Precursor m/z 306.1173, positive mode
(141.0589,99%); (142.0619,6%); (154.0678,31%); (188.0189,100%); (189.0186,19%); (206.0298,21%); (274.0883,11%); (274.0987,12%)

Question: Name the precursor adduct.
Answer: [M+H]+
Question: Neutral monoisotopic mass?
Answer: 305.1097
Question: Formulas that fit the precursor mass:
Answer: C13H20FNO4S (+1.0 ppm), C14H16FN5S (-3.3 ppm), C12H19NO8 (-3.4 ppm), C9H13F6N5 (+8.2 ppm); 38 CHNOPSFCl formulas within 10 ppm
Question: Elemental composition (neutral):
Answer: C13H20FNO4S
Question: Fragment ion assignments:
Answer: 274.0883 C12H17FNO3S+, 206.0298 C7H9FNO3S+, 188.0189 C7H7FNO2S+
Question: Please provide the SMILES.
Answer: O=S(=O)(CC(OC)C(C)C)Nc1ccc(F)cc1OC
Question: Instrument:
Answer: Bruker timsTOF Pro 2
Question: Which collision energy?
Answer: 20 eV
Question: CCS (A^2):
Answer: 163.8
